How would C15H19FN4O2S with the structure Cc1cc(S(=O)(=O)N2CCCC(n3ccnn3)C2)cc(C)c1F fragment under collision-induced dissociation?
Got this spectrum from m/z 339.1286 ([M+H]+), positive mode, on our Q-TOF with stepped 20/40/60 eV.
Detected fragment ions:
270.097 100 C13H17FNO2S+
123.062 67 C8H8F+
187.023 33 C8H8FO2S+
216.050 18 C9H11FNO2S+
103.055 15
151.068 10
77.040 8
339.130 7 C15H20FN4O2S+
97.046 2
82.066 2 C5H8N+
Ion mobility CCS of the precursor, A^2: 181.2
